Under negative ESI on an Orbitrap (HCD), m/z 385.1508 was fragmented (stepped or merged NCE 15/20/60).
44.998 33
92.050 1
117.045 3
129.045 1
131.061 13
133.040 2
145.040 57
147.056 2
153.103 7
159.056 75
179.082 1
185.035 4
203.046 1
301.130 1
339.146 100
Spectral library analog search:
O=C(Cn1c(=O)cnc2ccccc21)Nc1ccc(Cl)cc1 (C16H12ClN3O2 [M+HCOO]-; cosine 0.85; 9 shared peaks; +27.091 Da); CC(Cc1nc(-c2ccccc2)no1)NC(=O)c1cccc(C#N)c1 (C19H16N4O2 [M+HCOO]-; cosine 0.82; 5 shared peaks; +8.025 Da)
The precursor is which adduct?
[M+HCOO]-
Formula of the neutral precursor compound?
C18H20N4O3
Exercise: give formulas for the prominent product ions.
339.146 C18H19N4O3-, 159.056 C9H7N2O-, 145.040 C8H5N2O-
Q: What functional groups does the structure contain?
amide, benzene ring, pyrrolidine
2D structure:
O=C(NC1CC1)C1CCCN1C(=O)Cn1c(=O)cnc2ccccc21
